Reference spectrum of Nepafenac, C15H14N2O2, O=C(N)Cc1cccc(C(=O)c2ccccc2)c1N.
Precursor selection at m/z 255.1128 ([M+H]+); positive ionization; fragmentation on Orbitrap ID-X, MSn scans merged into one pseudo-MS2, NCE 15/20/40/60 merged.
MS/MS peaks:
s (above 30% of base peak): 105.0333, 210.0911, 238.0859. m (5-30%): 51.0228, 95.0490, 104.0493, 132.0442, 150.0548, 160.0390, 195.0676, 255.1125.
